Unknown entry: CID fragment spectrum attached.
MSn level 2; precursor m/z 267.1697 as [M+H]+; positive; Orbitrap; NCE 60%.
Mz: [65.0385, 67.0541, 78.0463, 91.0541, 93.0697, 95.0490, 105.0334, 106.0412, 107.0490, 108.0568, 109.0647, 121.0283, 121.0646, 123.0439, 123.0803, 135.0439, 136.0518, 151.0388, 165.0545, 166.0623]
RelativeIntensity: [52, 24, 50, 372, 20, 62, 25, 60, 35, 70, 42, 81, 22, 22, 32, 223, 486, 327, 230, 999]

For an [M+H]+ ion, the uncharged species has mass 267.1697 - 1.0073 = 266.1624 Da.
Accurate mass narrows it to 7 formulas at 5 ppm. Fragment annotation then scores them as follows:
C12H24F2N2S -1.5 ppm, 49%
C14H22N2O3 -2.3 ppm, 100%
C7H19FN8O2 +3.5 ppm, 30%
Unlike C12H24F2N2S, C14H22N2O3 can explain m/z 136.0518, namely as C8H8O2+.
The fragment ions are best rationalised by C14H22N2O3 (delta -2.3 ppm, RDBE 5).
Main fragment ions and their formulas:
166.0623 C9H10O3+, loss of C5H13N2
165.0545 C9H9O3+, loss of C5H14N2
151.0388 C8H7O3+, loss of C6H16N2
136.0518 C8H8O2+, loss of C6H15N2O
135.0439 C8H7O2+, loss of C6H16N2O
121.0283 C7H5O2+, loss of C7H18N2O
91.0541 C7H7+, loss of C7H16N2O3; benzyl/tropylium
Cleaved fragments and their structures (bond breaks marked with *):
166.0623 *c1ccc(OC)c(OC)c1OC
165.0545 *c1ccc(OC)c(OC)c1OC
Record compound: Trimetazidine [C14H22N2O3] COc1ccc(CN2CCNCC2)c(OC)c1OC
